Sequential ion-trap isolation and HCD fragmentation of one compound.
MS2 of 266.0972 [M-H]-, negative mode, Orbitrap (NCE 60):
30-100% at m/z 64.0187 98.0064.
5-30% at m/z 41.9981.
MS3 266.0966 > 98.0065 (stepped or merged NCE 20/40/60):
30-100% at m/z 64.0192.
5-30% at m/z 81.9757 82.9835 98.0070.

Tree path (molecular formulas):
C12H16N3O2S- -(C8H12N2O2)-> C4H4NS-
formula	C12H17N3O2S
smiles	N1C(=O)CCCC1C(=O)NC(C)c1ncc(C)s1
